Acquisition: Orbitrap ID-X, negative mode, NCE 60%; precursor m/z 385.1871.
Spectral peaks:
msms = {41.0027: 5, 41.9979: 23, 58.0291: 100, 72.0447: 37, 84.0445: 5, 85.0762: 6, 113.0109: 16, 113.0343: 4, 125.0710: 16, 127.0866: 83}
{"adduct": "[M-H]-", "formula": "C20H26N4O4", "smiles": "COC(=O)C(C)NC(=O)N1CCN(C(=O)CCc2c[nH]c3ccccc23)CC1", "name": "(S)-methyl 2-(4-(3-(1H-indol-3-yl)propanoyl)piperazine-1-carboxamido)propanoate"}
